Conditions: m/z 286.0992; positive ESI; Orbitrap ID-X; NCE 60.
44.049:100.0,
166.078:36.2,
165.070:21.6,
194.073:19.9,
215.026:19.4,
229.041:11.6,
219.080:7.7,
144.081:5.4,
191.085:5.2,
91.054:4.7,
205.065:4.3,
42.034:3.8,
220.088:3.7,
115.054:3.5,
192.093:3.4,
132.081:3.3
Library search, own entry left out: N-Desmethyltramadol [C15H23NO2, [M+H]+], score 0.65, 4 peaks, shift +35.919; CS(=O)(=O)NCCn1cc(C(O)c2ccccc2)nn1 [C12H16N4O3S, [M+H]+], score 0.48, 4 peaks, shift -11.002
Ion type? [M+H]+
Candidate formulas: C8H12FN9S (-0.4 ppm), C17H16ClNO (-0.4 ppm), C7H14ClF2N7O (+1.0 ppm), C10H15F4N3S (-1.3 ppm), C10H13ClFN7 (+5.0 ppm); 16 CHNOPSFCl formulas within 5 ppm
Molecular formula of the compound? C17H16ClNO
Major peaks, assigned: 229.041 C14H10ClO+; 219.080 C16H11O+; 215.026 C13H8ClO+; 194.073 C11H13ClN+; 166.078 C13H10+; 165.070 C13H9+; 144.081 C10H10N+; 44.049 C2H6N+
Compound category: Benzoxepines / Dibenzoxepines
What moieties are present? tertiary amine; benzene ring; pyrrolidine; aryl chloride
Structure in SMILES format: CN1CC2c3ccccc3Oc3ccc(Cl)cc3C2C1
Substance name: Asenapine
